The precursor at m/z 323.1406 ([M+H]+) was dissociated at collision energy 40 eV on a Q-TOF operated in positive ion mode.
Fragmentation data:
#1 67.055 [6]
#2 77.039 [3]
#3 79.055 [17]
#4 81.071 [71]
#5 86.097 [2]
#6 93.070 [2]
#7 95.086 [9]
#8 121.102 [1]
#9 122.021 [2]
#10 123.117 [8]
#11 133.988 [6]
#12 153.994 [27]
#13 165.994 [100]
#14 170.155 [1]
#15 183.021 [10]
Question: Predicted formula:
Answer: C14H21F3N2OS
Question: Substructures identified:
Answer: alcohol; secondary amine; thiazole; trifluoromethyl
Question: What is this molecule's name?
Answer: {1-[2-methyl-1-({[4-(trifluoromethyl)-1,3-thiazol-2-yl]methyl}amino)propyl]cyclobutyl}methanol
Question: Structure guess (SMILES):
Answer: c1(CNC(C(C)C)C2(CO)CCC2)nc(C(F)(F)F)cs1
